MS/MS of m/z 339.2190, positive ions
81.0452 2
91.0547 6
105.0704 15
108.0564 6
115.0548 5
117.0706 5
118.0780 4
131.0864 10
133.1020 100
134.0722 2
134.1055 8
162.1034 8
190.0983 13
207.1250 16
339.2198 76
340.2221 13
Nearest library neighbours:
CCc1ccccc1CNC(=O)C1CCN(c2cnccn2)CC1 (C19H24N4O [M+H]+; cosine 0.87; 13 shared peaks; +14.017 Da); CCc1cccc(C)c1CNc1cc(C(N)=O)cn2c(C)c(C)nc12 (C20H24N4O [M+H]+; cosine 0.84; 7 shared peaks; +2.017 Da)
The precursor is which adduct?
[M+H]+
Formulas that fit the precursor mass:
C17H27FN4O2 (-0.2 ppm), C16H34O5S (-2.9 ppm), C20H26N4O (+3.1 ppm), C17H30N4OS (-6.8 ppm), C17H32F2O2S (+7.7 ppm); 23 CHNOPSFCl formulas within 10 ppm
Neutral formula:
C20H26N4O
How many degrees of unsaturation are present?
10
Resolved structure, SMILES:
C1(C(=O)NC(C)c2cc(C)cc(C)c2)CCN(c2cnccn2)CC1
Which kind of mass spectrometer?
Bruker timsTOF Pro 2
CE:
20/40/60 eV combined
Collision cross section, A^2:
175.4
